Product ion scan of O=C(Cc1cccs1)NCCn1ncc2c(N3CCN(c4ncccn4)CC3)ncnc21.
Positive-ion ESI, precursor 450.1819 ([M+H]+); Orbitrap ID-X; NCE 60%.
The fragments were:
strong (>30%): 97.011 [C5H5S+] 122.071 [C6H8N3+] 148.087 [C8H10N3+] 162.077 [C7H8N5+] 283.142 [C13H15N8+]
medium (5-30%): 125.005 [C6H5OS+] 149.082 [C7H9N4+] 168.048 [C8H10NOS+] 188.093 [C9H10N5+] 205.120 [C9H13N6+] 309.157 [C15H17N8+] 326.184 [C15H20N9+]
weak (<5%): 44.049 [C2H6N+] 135.066 [C6H7N4+]
